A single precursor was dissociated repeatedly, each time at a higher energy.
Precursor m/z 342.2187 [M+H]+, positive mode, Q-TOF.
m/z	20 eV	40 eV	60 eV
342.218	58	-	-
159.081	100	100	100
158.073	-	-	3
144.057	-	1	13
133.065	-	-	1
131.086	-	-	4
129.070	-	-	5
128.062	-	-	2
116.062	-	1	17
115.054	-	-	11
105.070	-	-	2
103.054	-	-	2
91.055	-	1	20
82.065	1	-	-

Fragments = 159.081 C11H11O+; 116.062 C9H8+; 115.054 C9H7+; 91.055 C7H7+
Formula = C20H27N3O2
Name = 1-{1-[(5,6-dimethyl-1-benzofuran-2-yl)methyl]piperidin-4-yl}-1,3-diazinan-2-one
Smiles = Cc1cc2cc(CN3CCC(N4CCCNC4=O)CC3)oc2cc1C
